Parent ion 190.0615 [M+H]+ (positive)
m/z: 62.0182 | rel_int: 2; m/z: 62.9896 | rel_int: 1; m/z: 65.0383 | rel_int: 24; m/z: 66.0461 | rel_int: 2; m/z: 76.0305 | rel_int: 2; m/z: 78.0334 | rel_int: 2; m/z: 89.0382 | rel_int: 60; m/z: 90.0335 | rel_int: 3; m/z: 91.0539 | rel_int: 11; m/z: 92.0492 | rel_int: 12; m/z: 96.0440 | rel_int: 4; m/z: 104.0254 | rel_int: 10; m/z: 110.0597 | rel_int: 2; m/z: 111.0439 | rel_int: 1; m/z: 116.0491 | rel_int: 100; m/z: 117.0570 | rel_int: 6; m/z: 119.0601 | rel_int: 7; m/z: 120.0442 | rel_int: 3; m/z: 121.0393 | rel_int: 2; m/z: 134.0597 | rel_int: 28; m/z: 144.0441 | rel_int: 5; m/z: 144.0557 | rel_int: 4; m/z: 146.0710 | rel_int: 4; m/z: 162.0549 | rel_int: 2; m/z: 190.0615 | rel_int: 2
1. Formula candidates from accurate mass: C9H7N3O2 (+2.1 ppm), C4H10F3N3S (-2.8 ppm), C6H8FN3O3 (-3.9 ppm)
2. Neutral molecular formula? C9H7N3O2
3. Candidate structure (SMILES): n1(-c2ccccc2C(=O)O)ccnn1
4. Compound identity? 2-(1H-1,2,3-TRIAZOL-1-YL)BENZOIC ACID
5. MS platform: Orbitrap ID-X
6. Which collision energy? NCE 45%
